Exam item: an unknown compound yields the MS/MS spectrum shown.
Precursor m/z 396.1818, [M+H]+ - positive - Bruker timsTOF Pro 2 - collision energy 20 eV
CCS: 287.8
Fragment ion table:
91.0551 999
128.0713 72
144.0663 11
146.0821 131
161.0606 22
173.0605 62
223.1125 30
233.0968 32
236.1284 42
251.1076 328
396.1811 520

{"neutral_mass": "395.1733", "precursor_ion": "C23H26NO5+", "fragments": "251.1076 C17H15O2+; 233.0968 C17H13O+; 173.0605 C11H9O2+; 146.0821 C6H12NO3+; 128.0713 C6H10NO2+; 91.0551 C7H7+", "diagnostic_ions": "91.0551 = benzyl/tropylium", "formula": "C23H25NO5", "rdbe": "12", "groups": "carboxylic acid; amide; benzene ring; morpholine", "name": "2-(4-{2-[4-(benzyloxy)phenyl]cyclopropanecarbonyl}morpholin-2-yl)acetic acid", "smiles": "O=C(O)CC1CN(C(=O)C2CC2c2ccc(OCc3ccccc3)cc2)CCO1"}
